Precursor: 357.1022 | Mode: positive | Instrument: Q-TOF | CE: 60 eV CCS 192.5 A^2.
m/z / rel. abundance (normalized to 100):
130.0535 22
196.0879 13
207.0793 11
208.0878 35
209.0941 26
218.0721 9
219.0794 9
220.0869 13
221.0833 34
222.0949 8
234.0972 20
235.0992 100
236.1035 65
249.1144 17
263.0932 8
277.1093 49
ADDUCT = [M+H]+
NEUTRAL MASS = 356.0943
PRECURSOR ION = C17H17N4O3S+
FRAGMENTS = 277.1093 C16H13N4O+; 249.1144 C15H13N4+; 235.0992 C14H11N4+; 220.0869 C14H10N3+; 130.0535 C8H6N2+
FORMULA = C17H16N4O3S
RDBE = 12
GROUPS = amide; sulfone; aniline nitrogen; benzene ring; pyrimidine
SMILES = CC(=O)Nc1ccc(Nc2ncnc3ccc(S(C)(=O)=O)cc23)cc1
